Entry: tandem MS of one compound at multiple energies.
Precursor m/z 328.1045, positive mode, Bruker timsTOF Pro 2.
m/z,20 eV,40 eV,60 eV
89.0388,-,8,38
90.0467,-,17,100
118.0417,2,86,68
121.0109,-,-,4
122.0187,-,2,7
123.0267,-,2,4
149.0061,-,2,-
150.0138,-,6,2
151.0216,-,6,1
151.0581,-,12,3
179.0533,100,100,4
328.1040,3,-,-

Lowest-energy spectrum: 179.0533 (C10H11OS+) on top. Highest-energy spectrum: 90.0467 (C7H6+) on top.
Ion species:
[M+H]+
Identify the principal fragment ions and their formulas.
179.0533 C10H11OS+, 151.0581 C9H11S+, 118.0417 C8H6O+, 90.0467 C7H6+, 89.0388 C7H5+
Elemental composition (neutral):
C15H21NO3S2
Suggested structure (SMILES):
CCSCc1ccc(C(=O)N2CCCS(=O)(=O)CC2)cc1
